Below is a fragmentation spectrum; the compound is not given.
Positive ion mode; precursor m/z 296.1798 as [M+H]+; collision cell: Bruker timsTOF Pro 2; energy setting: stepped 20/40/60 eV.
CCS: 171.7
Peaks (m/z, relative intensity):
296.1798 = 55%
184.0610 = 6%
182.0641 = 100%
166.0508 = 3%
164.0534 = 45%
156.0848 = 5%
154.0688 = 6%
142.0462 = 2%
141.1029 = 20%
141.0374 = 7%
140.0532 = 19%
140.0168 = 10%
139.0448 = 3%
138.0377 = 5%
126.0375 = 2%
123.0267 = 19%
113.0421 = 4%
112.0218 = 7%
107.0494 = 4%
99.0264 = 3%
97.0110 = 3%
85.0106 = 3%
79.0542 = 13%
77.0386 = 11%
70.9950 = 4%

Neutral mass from [M+H]+: 296.1798 - 1.0073 = 295.1725 Da.
At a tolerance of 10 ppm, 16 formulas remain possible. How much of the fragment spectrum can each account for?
C15H25N3OS +2.3 ppm, 96%
C8H22FN9S +7.6 ppm, 39%
C15H22FN3O2 +9.9 ppm, 16%
Second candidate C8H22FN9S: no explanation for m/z 141.1029. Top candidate C15H25N3OS: C7H13N2O+.
Best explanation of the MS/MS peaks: C15H25N3OS (+2.3 ppm, RDBE 5).
Key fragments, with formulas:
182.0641 C9H12NOS+, loss of C6H14N2
164.0534 C9H10NS+, loss of C6H16N2O
141.1029 C7H13N2O+, loss of C8H13NS
140.0532 C7H10NS+, loss of C8H16N2O
123.0267 C7H7S+, loss of C8H19N3O
Result: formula C15H25N3OS, SMILES CNCC1CCN(C(=O)c2sc(C)nc2CC(C)C)C1
